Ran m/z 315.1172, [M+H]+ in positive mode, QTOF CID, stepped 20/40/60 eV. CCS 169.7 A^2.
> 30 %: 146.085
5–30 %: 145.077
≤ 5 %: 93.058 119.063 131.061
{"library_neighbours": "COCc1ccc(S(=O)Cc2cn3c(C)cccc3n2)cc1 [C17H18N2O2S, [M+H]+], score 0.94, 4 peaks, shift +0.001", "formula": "C17H18N2O2S", "fragments": "146.085 C9H10N2+, 145.077 C9H9N2+", "smiles": "COCc1ccc(S(=O)Cc2cn3cccc(C)c3n2)cc1"}
